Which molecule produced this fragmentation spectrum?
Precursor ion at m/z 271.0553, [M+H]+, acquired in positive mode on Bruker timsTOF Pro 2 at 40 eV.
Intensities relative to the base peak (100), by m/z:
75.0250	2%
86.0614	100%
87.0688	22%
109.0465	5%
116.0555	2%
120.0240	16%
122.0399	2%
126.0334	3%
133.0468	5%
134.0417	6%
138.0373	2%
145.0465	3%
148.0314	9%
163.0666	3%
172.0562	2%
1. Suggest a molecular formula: C11H11FN2O3S
2. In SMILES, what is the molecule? C1COCCN1S(=O)(=O)c1cccc(F)c1C#N
